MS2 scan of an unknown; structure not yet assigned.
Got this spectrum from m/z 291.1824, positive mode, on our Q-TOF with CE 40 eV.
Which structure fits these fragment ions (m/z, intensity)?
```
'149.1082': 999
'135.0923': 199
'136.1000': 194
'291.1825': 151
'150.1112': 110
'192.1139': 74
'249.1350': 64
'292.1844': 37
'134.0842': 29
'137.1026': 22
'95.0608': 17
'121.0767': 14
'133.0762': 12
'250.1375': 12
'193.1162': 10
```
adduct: [M+H]+
neutral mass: 290.1743
precursor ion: C15H23N4O2+
fragments: 149.1082 C9H13N2+; 136.1000 C8H12N2+; 135.0923 C8H11N2+
formula: C15H22N4O2
rdbe: 7
groups: imide; urea; imidazole
smiles: Cc1cn2c(n1)C(CN1C(=O)CN(C(C)C)C1=O)CCC2
